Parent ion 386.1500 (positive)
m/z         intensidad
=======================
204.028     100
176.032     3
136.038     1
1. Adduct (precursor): [M+H]+
2. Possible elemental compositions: C10H21ClF5N7O (+2.8 ppm), C18H19F4N3O2 (+3.6 ppm), C13H26ClFN5O3P (-4.8 ppm); 106 CHNOPSFCl formulas within 10 ppm
3. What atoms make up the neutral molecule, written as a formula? C18H19F4N3O2
4. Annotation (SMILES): c1cc(F)cc(C(CNC(=O)c2ccc(OCC(F)(F)F)nc2)N(C)C)c1
5. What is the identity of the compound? N-[2-(dimethylamino)-2-(3-fluorophenyl)ethyl]-6-(2,2,2-trifluoroethoxy)pyridine-3-carboxamide
6. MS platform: Bruker timsTOF Pro 2
7. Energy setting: 40 eV
